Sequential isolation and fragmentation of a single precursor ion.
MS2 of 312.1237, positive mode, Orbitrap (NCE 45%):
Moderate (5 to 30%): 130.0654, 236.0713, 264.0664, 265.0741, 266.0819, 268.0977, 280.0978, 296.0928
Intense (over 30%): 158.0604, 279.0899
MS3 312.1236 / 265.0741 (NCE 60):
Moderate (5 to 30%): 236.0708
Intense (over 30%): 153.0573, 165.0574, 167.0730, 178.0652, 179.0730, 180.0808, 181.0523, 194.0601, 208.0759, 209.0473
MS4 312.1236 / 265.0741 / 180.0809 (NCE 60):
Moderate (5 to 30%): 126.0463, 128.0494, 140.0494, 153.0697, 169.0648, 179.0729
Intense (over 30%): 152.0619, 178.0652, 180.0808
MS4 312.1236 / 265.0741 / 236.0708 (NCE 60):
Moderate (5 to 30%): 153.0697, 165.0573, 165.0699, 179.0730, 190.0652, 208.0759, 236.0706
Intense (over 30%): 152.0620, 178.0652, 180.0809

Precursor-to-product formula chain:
C18H18NO4+, minus C2H7O gives C16H11NO3+, minus CHO gives C15H10NO2+
Question: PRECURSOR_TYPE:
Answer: [M+H]+
Question: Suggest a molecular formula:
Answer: C18H17NO4
Question: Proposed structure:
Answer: C1(=O)Nc2ccccc2C1=Cc1c(OC)cc(OC)cc1OC
